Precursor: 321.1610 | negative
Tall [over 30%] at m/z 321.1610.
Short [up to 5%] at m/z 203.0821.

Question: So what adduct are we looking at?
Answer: [M-H]-
Question: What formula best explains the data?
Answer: C20H22N2O2
Question: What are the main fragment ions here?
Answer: 203.0821 C11H11N2O2-
Question: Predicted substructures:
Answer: amide; benzene ring; pyridine
Question: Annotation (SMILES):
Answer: Cc1ccccc1C1CC(N(C(=O)c2cncc(O)c2)C2CC2)C1
Question: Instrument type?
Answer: Orbitrap ID-X
Question: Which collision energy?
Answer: 20% (normalized)
